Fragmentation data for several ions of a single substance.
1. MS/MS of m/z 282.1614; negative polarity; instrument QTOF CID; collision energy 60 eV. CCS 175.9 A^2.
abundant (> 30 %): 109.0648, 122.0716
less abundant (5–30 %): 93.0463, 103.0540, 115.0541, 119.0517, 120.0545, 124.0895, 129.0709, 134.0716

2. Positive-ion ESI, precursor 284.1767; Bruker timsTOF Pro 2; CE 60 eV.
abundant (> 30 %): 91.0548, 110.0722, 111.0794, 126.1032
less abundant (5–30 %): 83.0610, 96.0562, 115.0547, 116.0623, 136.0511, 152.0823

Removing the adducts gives 283.1687 from 282.1614 as [M-H]-; 283.1694 from 284.1767 as [M+H]+.
{"formula": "C17H21N3O", "fragments": "from the [M+H]+ precursor, 152.0823 C7H10N3O+; 126.1032 C6H12N3+; 115.0547 C9H7+; 110.0722 C5H8N3+; 91.0548 C7H7+", "smiles": "Cc1nn(C)c(NC(=O)CC2CC2c2ccccc2)c1C"}
